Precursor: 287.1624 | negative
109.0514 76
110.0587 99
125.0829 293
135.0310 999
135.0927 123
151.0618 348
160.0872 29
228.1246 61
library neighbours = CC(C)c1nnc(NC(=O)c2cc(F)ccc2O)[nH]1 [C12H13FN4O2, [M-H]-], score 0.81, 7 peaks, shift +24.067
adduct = [M-H]-
formula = C14H20N6O
precursor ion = C14H19N6O-
fragments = 151.0618 C6H7N4O-, 135.0927 C8H11N2-, 135.0310 C5H3N4O-, 125.0829 C5H9N4-, 109.0514 C4H5N4-
smiles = c12[nH]nc(C(=O)Nc3nnc(C(C)C)[nH]3)c1CCCCC2
instrument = Bruker timsTOF Pro 2
collision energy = 60 eV
ccs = 187.7
